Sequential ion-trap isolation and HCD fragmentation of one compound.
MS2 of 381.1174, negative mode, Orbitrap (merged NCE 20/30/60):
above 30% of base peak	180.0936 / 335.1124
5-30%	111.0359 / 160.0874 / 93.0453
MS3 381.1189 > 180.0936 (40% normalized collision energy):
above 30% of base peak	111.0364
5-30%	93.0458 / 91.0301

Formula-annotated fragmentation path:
C17H16F3N4O3- -(C8H5F2NO3)-> C9H11FN3-
Question: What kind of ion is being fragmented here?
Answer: [M+HCOO]-
Question: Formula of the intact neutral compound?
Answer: C16H15F3N4O
Question: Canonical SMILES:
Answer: O=C(Nc1cc(F)cc(F)c1)N1CCN(c2ncccc2F)CC1
